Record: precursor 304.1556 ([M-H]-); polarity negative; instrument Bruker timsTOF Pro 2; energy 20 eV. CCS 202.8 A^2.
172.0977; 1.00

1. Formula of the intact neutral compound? C17H23NO4
2. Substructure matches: carboxylic acid, amide, benzene ring
3. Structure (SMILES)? Cc1ccc(CC(=O)N(CCC(=O)O)C2CCOCC2)cc1
4. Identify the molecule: 3-[2-(4-methylphenyl)-N-(oxan-4-yl)acetamido]propanoic acid
